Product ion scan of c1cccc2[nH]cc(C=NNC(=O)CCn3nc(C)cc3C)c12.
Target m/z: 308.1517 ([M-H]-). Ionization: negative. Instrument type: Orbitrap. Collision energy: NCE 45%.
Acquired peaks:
mz	Relative intensity
41.9980	20
95.0244	4
95.0608	30
116.0499	8
141.0450	100
143.0607	28
158.0715	4
212.0819	30
